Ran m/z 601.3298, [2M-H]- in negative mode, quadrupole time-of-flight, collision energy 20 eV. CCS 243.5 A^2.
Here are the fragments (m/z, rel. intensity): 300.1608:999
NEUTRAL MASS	301.1678
FORMULA	C18H23NO3
